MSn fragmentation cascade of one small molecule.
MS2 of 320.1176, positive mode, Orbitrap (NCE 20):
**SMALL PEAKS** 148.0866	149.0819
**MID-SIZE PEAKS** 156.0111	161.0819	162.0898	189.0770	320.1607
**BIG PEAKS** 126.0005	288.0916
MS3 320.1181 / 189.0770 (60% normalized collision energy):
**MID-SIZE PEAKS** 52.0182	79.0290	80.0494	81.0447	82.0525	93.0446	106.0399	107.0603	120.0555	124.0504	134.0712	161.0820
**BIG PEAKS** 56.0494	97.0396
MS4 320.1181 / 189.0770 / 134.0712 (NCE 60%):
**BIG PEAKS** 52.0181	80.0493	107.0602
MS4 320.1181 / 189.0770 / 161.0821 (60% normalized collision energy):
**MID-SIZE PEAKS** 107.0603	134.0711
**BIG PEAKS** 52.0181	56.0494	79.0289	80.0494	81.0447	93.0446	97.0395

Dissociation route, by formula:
C14H18N5O2S+, minus C5H9NOS gives C9H9N4O+, minus C2HNO gives C7H8N3+
C14H18N5O2S+, minus C5H9NOS gives C9H9N4O+, minus CO gives C8H9N4+
Q: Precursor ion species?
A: [M+H]+
Q: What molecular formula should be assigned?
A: C14H17N5O2S
Q: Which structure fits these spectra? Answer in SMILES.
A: COCc1ncsc1C(=O)N1CCN(c2cnccn2)CC1
